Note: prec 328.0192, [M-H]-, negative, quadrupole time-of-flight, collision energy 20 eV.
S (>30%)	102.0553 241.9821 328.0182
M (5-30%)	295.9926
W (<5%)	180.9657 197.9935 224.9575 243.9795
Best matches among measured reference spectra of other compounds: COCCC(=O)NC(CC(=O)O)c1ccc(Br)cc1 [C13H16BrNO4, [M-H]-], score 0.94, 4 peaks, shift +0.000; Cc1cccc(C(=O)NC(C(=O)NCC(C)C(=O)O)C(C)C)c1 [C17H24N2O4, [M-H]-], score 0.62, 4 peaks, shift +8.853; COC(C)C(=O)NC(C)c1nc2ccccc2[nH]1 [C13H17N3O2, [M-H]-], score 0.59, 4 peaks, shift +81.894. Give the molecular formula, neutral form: C13H16BrNO4. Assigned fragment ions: 295.9926 C12H11BrNO3-; 241.9821 C9H9BrNO2-; 102.0553 C4H8NO2-. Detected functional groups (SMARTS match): carboxylic acid; amide; methoxy; benzene ring; aryl bromide. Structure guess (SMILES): c1cc(Br)cc(C(CC(=O)O)NC(=O)CCOC)c1.
